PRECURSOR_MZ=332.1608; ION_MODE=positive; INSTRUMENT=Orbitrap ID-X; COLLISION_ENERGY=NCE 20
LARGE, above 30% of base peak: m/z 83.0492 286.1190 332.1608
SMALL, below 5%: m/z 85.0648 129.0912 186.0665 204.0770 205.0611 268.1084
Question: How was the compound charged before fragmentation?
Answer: [M+H]+
Question: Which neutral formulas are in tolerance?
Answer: C9H23ClFN7O3 (+0.1 ppm), C17H21N3O4 (+1.0 ppm), C14H28ClF2NOS (-3.9 ppm); 22 CHNOPSFCl formulas within 5 ppm
Question: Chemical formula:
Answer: C17H21N3O4
Question: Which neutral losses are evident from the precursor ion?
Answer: C2H6O (ethanol) to 286.1190
Question: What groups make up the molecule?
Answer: amide; pyridine; pyrimidine
Question: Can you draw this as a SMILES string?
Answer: c1ccc(C(=O)NC2CCOCC2OCC)c2nc(C)cc(=O)n12
